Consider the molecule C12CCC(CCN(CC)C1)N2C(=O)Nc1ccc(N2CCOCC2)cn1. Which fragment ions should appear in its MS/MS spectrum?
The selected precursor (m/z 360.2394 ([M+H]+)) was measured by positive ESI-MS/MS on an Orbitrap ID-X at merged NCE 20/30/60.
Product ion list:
56.0495, 2 = C3H6N+ / 81.0698, 3 = C6H9+ / 84.0443, 10 = C4H6NO+ / 84.0807, 8 = C5H10N+ / 98.0963, 5 = C6H12N+ / 112.1120, 2 = C7H14N+ / 127.1228, 2 = C7H15N2+ / 155.1542, 100 = C9H19N2+ / 163.0865, 6 = C9H11N2O+ / 178.0975, 7 = C9H12N3O+ / 181.0972, 6 / 206.0925, 65 = C10H12N3O2+ / 360.2393, 9 = C19H30N5O2+
